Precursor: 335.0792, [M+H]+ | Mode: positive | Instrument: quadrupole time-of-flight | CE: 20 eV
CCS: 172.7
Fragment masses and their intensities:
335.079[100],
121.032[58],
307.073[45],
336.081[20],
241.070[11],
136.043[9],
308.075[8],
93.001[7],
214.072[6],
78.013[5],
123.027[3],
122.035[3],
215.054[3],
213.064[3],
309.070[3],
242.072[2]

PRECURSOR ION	C12H14F3N4O2S+
FORMULA	C12H13F3N4O2S
GROUPS	sulfone; benzene ring; trifluoromethyl
SMILES	CCS(=O)(=O)CCn1nnc(-c2cccc(C(F)(F)F)c2)n1
